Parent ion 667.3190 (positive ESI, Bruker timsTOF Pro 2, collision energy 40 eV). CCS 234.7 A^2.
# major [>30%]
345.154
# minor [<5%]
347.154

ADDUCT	[2M+Na]+
FORMULA	C15H22N4O4
